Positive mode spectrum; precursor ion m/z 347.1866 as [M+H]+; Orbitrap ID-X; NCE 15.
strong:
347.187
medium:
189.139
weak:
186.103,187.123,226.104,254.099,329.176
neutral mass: 346.1794
candidate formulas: C21H22N4O (-0.1 ppm), C14H28F2O7 (-2.8 ppm), C16H22F4N4 (+3.7 ppm), C18H28F2O2S (+4.4 ppm); 24 CHNOPSFCl formulas within 5 ppm
formula: C21H22N4O
smiles: O=C(Cc1ccc2[nH]ncc2c1)N1CC2CN(c3ccccc3)CC2C1
